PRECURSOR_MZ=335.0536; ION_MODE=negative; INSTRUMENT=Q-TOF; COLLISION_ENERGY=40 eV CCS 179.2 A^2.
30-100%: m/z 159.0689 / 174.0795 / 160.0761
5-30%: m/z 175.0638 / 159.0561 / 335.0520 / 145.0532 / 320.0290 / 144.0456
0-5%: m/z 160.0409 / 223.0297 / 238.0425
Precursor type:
[M-H]-
What's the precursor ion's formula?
C15H15N2O3S2-
Assign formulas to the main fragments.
160.0761 C10H10NO-, 159.0689 C10H9NO-, 145.0532 C9H7NO-
What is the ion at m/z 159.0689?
C10H9NO-
What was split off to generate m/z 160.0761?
C5H5NO2S2
Which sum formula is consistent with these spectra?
C15H16N2O3S2
Which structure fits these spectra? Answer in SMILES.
N1C(=O)C(C)(C)c2cc(S(=O)(=O)NCc3cccs3)ccc21
